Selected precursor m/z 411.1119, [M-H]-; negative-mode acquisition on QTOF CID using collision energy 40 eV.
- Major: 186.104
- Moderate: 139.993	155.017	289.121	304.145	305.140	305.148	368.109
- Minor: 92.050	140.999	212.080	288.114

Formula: C20H20N4O4S
Smiles: Cc1cc(C)n(-c2cccc(NC(=O)c3ccc(S(=O)(=O)CC(N)=O)cc3)c2)n1
Name: 4-(carbamoylmethanesulfonyl)-N-[3-(3,5-dimethyl-1H-pyrazol-1-yl)phenyl]benzamide
